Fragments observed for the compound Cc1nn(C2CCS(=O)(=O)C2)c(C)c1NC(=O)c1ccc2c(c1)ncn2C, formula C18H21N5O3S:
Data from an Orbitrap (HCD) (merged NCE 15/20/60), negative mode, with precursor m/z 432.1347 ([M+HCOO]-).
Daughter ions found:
386.1294 / 100, 268.1203 / 30, 136.0512 / 26, 44.9977 / 18, 186.0668 / 9, 171.0434 / 6, 131.0609 / 5, 174.0669 / 4
